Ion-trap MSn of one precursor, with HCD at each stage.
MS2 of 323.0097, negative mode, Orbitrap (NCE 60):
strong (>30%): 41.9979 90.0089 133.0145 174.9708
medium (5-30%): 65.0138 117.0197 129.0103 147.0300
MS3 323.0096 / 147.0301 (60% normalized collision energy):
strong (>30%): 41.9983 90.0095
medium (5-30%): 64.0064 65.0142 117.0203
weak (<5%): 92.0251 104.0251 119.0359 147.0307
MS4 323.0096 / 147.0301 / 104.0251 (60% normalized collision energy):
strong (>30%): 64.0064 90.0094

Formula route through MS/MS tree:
C13H9Cl2N4O2-, minus C7H6Cl2O gives C6H3N4O-, minus CHNO gives C5H2N3-
{"adduct": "[M-H]-", "formula": "C13H10Cl2N4O2", "smiles": "Cc1cc(Cl)cc(Cl)c1OCC(=O)Nc1[nH]ncc1C#N"}
